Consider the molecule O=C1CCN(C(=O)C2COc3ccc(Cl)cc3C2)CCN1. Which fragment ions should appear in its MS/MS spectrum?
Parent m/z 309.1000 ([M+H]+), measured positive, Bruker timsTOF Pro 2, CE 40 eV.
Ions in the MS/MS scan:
[238.0634,31] [C12H13ClNO2+]
[237.0799,16] [C12H14ClN2O+]
[194.0370,7] [C10H9ClNO+]
[167.0266,99] [C9H8ClO+]
[141.0106,5] [C7H6ClO+]
[139.0316,100] [C8H8Cl+]
[132.0574,38]
[131.0499,5] [C9H7O+]
[115.0875,14] [C5H11N2O+]
[103.0549,48] [C8H7+]
[98.0610,59] [C5H8NO+]
[97.0769,22] [C5H9N2+]
[86.0611,80] [C4H8NO+]
[77.0401,3] [C6H5+]
[73.0771,3] [C3H9N2+]
